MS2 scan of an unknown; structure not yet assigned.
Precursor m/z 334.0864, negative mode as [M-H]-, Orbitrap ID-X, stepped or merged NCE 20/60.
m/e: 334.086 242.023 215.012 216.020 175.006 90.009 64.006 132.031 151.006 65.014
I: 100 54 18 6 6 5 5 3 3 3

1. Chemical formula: C18H14ClN5
2. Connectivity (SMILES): Clc1ccc(-n2ncc3c(NCc4ccccc4)ncnc32)cc1
